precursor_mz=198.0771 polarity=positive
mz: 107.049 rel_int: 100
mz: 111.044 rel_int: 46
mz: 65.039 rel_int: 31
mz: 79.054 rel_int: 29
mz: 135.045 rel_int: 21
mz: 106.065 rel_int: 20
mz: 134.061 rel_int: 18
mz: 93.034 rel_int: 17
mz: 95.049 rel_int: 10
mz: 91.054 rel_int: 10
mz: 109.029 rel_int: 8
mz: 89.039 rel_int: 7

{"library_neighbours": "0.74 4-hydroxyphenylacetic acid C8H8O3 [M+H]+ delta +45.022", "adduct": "[M+H]+", "formula": "C9H11NO4", "rdbe": "5", "class": "Carboxylic acids and derivatives", "smiles": "NC(Cc1ccc(O)c(O)c1)C(=O)O", "name": "Dl-dopa", "instrument": "Orbitrap ID-X", "collision_energy": "60% (normalized)"}
